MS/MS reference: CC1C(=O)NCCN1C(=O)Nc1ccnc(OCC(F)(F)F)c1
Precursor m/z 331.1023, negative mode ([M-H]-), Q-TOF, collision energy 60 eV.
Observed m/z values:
peak_mz	abundance
68.997	0.04
78.999	0.12
81.046	0.05
84.045	0.50
93.022	0.05
108.032	0.11
111.054	0.17
111.057	0.43
113.073	0.29
113.077	0.08
117.046	0.05
134.011	0.39
134.014	0.10
151.031	1.00
171.037	0.05
177.011	0.11
